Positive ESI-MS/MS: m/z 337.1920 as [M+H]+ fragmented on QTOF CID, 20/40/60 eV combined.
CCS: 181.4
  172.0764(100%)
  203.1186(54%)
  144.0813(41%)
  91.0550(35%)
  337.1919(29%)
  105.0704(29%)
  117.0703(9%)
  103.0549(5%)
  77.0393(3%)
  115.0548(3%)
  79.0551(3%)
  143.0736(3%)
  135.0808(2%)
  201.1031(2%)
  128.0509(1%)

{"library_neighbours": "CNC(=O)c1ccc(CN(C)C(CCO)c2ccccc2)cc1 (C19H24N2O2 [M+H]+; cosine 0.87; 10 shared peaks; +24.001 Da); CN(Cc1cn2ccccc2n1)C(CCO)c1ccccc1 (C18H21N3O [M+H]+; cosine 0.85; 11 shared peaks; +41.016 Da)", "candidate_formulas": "C8H23F3N8O3 (+0.6 ppm), C21H24N2O2 (+2.8 ppm), C14H21FN8O (+7.4 ppm), C14H29FN4S2 (+8.8 ppm); 31 CHNOPSFCl formulas within 10 ppm", "formula": "C21H24N2O2", "fragments": "203.1186 C12H15N2O+, 172.0764 C11H10NO+, 144.0813 C10H10N+, 117.0703 C9H9+, 105.0704 C8H9+, 103.0549 C8H7+, 91.0550 C7H7+, 77.0393 C6H5+", "diagnostic_ions": "91.0550 = benzyl/tropylium, 77.0393 = phenyl", "smiles": "CN(Cc1cc2ccccc2n(C)c1=O)C(CCO)c1ccccc1"}
